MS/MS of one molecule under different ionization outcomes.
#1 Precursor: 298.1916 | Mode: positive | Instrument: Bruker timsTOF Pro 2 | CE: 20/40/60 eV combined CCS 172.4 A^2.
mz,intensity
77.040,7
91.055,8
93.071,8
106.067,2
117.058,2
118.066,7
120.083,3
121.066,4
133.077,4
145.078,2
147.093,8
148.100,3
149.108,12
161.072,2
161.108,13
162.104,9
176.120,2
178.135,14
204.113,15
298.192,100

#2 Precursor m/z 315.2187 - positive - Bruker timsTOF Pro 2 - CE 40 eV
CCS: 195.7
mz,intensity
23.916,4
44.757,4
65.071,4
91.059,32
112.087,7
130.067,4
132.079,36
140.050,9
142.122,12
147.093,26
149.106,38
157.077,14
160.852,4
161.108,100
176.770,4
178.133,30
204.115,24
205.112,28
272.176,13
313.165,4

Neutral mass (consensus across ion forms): 314.2109 from 298.1916 as [M+H-NH3]+, 314.2114 from 315.2187 as [M+H]+
Q: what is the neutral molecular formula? C18H26N4O
Identify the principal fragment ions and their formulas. from the [M+H-NH3]+ precursor, 204.113 C11H14N3O+; 178.135 C10H16N3+; 162.104 C9H12N3+; 161.108 C10H13N2+; 149.108 C9H13N2+
What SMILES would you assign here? CN(C)c1nccc2c1CN(C(=O)C1CC3CC(N)C3C1)CC2
